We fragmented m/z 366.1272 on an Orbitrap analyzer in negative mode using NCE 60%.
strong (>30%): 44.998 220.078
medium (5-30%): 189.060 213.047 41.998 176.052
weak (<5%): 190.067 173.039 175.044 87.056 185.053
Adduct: [M+HCOO]-
Formula: C16H17F2N3O2
Fragments: 220.078 C12H11FNO2-, 213.047 C12H6FN2O-, 190.067 C11H9FNO-, 189.060 C11H8FNO-, 176.052 C10H7FNO-, 175.044 C10H6FNO-, 41.998 CNO-
Smiles: Cn1cc(NC(=O)C2(c3ccc(F)cc3F)CCOCC2)cn1
